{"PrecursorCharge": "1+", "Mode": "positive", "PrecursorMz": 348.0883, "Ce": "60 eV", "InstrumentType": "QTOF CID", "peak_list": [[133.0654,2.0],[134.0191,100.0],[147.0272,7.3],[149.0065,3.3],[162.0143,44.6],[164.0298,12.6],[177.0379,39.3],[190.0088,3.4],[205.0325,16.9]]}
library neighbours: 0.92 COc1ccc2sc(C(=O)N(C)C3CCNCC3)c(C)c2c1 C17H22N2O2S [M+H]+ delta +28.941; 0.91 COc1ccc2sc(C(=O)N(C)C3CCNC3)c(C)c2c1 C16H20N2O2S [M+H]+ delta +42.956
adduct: [M+H]+
formula: C15H16F3NO3S
smiles: COc1ccc2sc(C(=O)NCCC(O)C(F)(F)F)c(C)c2c1
